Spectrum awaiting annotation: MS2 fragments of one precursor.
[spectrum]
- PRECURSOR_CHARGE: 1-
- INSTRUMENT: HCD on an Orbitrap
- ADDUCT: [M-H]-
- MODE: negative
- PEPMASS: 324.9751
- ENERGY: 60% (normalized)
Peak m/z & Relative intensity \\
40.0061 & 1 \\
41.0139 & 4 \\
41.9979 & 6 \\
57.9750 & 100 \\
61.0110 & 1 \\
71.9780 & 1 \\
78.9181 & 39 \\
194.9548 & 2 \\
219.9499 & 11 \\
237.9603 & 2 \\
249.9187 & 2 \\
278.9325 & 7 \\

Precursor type [M-H]-; M(neutral) = 324.9751 + 1.0073 = 325.9824 Da.
Allowing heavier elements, C11H11BrN4OS fits at -4.0 ppm (RDBE 8).
Fragments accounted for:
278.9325 C9H4BrN4S-, loss of C2H6O
219.9499 C8H3BrN3-, loss of C3H7NOS
78.9181 Br-, loss of C11H10N4OS; bromide
41.9979 CNO-, loss of C10H10BrN3S; cyanate
Which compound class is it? Organosulfur compounds > Thioethers > Aryl thioethers
Everything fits CCSc1nc(=O)c(-c2cc(Br)ccc2N)n[nH]1, a C11H11BrN4OS molecule.
